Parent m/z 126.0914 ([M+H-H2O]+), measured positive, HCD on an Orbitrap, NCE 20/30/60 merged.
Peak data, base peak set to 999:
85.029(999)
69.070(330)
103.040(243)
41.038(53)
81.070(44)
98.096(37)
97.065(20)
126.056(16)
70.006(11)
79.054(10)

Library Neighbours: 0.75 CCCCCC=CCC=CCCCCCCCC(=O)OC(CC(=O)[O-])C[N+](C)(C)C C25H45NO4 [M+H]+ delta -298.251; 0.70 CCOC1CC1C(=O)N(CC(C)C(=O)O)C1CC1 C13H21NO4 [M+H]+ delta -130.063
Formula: C7H13NO2
Precursor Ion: C7H12NO+
Rdbe: 2
Smiles: NCC1(C(=O)O)CCCC1
